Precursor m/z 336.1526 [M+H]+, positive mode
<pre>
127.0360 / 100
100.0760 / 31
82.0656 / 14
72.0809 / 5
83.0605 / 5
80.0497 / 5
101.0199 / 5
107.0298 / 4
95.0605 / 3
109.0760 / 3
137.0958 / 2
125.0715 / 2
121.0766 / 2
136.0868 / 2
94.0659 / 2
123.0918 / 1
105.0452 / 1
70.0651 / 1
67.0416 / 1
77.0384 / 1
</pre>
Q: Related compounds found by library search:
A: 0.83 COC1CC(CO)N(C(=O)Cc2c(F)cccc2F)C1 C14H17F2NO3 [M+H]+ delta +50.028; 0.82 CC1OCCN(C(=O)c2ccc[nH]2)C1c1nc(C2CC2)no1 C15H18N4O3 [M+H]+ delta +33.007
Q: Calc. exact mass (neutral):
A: 335.1445
Q: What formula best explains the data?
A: C17H19F2N3O2
Q: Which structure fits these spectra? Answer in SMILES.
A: Cn1cc(C2(C)CN(C(=O)Cc3cc(F)ccc3F)CCO2)cn1
Q: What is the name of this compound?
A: 2-(2,5-difluorophenyl)-1-[2-methyl-2-(1-methyl-1H-pyrazol-4-yl)morpholin-4-yl]ethan-1-one
Q: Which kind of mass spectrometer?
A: Bruker timsTOF Pro 2
Q: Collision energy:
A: 60 eV
Q: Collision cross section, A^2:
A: 166.7
